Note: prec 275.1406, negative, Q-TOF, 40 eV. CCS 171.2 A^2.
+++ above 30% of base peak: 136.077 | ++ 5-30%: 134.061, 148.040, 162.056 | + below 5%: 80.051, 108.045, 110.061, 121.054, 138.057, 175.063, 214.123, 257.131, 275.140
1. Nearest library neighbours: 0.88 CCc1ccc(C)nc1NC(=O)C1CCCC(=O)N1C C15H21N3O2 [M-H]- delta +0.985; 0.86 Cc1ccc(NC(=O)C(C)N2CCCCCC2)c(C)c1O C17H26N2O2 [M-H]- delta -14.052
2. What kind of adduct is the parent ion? [M-H]-
3. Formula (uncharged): C15H20N2O3
4. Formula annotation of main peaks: 162.056 C9H8NO2-, 148.040 C8H6NO2-, 136.077 C8H10NO-, 134.061 C8H8NO-
5. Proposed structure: Oc1c(C)ccc(NC(=O)C2CCCCC(=O)N2)c1C
6. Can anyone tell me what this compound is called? N-(3-hydroxy-2,4-dimethylphenyl)-7-oxoazepane-2-carboxamide
